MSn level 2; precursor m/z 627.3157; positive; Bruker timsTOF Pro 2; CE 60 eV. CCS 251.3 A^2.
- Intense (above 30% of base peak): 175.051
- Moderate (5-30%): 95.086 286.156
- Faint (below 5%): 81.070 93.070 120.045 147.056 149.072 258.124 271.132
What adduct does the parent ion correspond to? [2M+H]+
Predicted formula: C16H19N5O2
In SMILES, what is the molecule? COc1ccc(C(=O)N2CCC3(CCC3)C2)cc1-n1cnnn1
